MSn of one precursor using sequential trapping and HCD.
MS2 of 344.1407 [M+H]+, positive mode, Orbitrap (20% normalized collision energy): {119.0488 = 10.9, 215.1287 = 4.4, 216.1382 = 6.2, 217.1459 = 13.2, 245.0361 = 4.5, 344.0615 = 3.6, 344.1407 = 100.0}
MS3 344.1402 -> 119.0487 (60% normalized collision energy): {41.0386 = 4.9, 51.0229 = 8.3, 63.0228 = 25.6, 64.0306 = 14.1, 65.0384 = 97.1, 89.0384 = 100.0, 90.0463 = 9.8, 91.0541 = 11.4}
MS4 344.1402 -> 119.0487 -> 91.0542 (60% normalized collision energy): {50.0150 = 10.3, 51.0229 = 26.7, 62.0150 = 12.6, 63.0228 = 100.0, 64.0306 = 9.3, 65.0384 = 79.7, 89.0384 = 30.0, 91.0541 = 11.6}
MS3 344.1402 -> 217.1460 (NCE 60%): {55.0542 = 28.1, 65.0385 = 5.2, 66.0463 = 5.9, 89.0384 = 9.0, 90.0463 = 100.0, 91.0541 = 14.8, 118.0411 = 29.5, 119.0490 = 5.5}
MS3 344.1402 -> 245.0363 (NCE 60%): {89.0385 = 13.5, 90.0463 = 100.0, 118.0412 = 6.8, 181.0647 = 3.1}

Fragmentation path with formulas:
C20H23ClNO2+ -(C12H16ClNO)-> C8H7O+ -(CO)-> C7H7+
C20H23ClNO2+ -(C6H4ClO)-> C14H19NO+
C20H23ClNO2+ -(C6H13N)-> C14H10ClO2+
Identify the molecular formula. C20H22ClNO2. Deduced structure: CC1CCCCN1C(=O)c1cccc(COc2ccccc2Cl)c1.
